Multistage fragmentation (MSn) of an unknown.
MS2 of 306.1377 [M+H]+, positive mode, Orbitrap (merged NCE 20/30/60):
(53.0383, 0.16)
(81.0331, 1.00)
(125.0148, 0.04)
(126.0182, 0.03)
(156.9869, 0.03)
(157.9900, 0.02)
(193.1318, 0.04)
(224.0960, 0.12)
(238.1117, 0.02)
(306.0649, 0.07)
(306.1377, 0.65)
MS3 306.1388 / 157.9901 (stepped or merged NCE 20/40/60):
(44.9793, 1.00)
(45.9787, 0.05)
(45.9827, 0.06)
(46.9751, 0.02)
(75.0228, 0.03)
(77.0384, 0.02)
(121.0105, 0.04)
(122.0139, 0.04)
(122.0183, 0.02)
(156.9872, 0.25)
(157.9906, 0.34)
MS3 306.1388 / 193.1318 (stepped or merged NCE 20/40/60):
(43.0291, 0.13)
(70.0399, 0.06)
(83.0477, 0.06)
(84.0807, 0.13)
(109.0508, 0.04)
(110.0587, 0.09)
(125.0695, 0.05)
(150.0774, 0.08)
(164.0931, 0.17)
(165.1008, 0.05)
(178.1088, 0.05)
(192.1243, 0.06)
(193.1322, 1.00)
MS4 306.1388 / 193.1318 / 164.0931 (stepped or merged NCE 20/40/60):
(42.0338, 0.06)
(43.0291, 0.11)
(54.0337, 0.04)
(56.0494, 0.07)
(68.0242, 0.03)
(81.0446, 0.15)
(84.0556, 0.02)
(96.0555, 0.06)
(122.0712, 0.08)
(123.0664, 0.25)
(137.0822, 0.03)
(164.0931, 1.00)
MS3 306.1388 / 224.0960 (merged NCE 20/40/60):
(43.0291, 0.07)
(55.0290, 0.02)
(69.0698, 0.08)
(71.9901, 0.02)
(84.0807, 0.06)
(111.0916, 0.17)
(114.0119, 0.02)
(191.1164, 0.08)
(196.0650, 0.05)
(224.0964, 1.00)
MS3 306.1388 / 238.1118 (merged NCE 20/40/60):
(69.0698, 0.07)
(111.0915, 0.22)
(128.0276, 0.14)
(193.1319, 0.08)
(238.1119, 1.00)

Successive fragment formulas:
C14H20N5OS+, minus C5H5OS gives C9H15N5+, minus C2H5 gives C7H10N5+
C14H20N5OS+, minus C5H6O gives C9H14N5S+
C14H20N5OS+, minus C4H4O gives C10H16N5S+
FORMULA: C14H19N5OS
SMILES: n1c(CSCc2ccco2)nc(N)nc1N1CCCCC1
